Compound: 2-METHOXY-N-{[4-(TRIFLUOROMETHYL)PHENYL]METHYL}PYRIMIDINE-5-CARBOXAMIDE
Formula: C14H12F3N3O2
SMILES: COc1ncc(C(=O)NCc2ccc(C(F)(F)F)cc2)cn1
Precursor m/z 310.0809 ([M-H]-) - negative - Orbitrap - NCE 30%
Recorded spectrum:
	{310.080, 82} <C14H11F3N3O2->
	{200.032, 100}
	{180.026, 3}
	{172.037, 5} <C8H5F3N->
	{170.022, 13}
	{109.040, 16} <C5H5N2O->
	{95.024, 78} <C4H3N2O->
